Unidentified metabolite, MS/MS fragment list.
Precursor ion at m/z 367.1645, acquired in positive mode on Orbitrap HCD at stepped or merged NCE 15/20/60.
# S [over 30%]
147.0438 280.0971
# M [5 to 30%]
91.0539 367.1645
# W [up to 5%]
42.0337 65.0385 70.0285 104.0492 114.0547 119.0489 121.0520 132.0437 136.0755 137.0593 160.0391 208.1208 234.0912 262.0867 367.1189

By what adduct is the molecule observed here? [M+H]+
Observed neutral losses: C4H9NO (morpholine) to 280.0971
Formula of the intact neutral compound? C21H22N2O4
Identify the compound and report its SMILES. c1cc(C(=O)Nc2cccc(C(=O)N3CCOCC3)c2C)cc2c1OCC2
